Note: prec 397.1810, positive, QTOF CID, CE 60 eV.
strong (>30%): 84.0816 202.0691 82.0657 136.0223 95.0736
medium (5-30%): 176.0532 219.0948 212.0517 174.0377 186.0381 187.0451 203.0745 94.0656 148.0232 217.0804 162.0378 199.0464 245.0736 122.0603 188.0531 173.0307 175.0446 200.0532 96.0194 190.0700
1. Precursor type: [M+H]+
2. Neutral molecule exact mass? 396.1732
3. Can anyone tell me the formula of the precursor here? C20H25N6OS+
4. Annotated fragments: 202.0691 C12H12NS+; 84.0816 C5H10N+; 82.0657 C5H8N+
5. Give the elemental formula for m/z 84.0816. C5H10N+
6. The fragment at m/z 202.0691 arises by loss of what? C8H13N5O
7. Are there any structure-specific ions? 84.0816 = tetrahydropyridinium (piperidine type)
8. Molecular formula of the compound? C20H24N6OS
9. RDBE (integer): 12
10. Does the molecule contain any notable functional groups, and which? amide, secondary amine, benzene ring, piperidine, thiazole
11. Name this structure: 2-{1-[1-(piperidin-4-yl)-1H-1,2,3-triazole-4-carbonyl]piperidin-4-yl}-1,3-benzothiazole
12. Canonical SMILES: O=C(c1cn(C2CCNCC2)nn1)N1CCC(c2nc3ccccc3s2)CC1
